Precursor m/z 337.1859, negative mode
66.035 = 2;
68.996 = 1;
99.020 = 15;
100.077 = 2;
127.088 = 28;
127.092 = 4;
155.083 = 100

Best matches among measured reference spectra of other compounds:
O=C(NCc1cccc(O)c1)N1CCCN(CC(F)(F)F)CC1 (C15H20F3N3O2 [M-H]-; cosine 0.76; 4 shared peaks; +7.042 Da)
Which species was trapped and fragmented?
[M-H]-
Which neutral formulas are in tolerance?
C14H25F3N4O2 (+0.6 ppm), C17H27FN4S (-2.6 ppm), C18H33Cl2F (-3.4 ppm), C19H30O3S (+4.8 ppm), C16H28F2O5 (+8.0 ppm); 28 CHNOPSFCl formulas within 10 ppm
Which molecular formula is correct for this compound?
C14H25F3N4O2
Looking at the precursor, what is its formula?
C14H24F3N4O2-
Which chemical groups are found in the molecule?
amide, tertiary amine, urea, piperazine, trifluoromethyl
Candidate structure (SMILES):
CC1CN(C(=O)NCC(=O)NC(C)(C)C)CCN1CC(F)(F)F
Instrument:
Bruker timsTOF Pro 2
Which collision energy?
40 eV
CCS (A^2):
180.8
